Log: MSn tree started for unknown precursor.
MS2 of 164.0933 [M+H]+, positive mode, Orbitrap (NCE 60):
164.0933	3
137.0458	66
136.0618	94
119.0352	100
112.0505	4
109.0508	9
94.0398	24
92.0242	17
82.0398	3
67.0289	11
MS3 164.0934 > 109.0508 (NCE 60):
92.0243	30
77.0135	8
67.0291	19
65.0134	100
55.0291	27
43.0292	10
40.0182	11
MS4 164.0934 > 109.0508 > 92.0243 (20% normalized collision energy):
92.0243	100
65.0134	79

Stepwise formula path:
C7H10N5+ -(C3H5N)-> C4H5N4+ -(H3N)-> C4H2N3+
Formula: C7H9N5
Class: Purines and purine derivatives
Smiles: CCn1cnc2c(N)ncnc21
Name: 9-Ethyladenine
